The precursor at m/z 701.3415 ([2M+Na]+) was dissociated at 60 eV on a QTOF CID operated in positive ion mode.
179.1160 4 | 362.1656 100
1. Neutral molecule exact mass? 339.1758
2. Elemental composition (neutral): C17H23F2N3O2
3. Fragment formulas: 179.1160 C8H16N2NaO+
4. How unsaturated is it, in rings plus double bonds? 7
5. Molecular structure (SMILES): CCCN1CCCN(C(=O)NCc2ccc(C(F)F)cc2)CC1=O
6. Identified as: N-{[4-(difluoromethyl)phenyl]methyl}-3-oxo-4-propyl-1,4-diazepane-1-carboxamide
